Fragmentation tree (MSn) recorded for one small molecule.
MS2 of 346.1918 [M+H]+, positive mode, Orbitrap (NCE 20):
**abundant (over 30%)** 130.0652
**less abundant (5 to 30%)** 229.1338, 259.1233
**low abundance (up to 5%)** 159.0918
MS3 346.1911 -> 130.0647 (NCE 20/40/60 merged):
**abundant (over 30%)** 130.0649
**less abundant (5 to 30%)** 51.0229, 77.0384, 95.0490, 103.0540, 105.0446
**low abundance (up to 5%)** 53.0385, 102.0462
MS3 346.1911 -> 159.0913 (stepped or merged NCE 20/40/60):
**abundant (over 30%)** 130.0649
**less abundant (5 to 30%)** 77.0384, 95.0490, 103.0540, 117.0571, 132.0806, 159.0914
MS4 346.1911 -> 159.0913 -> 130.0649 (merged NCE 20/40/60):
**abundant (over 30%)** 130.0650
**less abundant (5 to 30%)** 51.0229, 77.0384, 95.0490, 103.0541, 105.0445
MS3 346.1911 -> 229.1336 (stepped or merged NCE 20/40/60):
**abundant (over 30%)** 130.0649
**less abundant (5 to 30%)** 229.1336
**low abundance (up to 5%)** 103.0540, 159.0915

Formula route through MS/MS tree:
C22H24N3O+ -(C13H16N2O)-> C9H8N+
C22H24N3O+ -(C12H13NO)-> C10H11N2+ -(CH3N)-> C9H8N+
C22H24N3O+ -(C8H7N)-> C14H17N2O+
Formula	C22H23N3O
Smiles	CCCC(=O)N(Cc1cccc2[nH]ccc12)Cc1cccc2[nH]ccc12
